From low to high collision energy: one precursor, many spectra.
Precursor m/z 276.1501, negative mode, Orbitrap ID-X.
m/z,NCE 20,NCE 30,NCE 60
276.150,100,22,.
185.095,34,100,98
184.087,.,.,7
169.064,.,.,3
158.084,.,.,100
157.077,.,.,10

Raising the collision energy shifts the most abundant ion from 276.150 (C18H18N3-) to 158.084 (C10H10N2-).
adduct	[M-H]-
formula	C18H19N3
smiles	Cc1nc(-c2cccc(NCc3ccccc3)c2)[nH]c1C
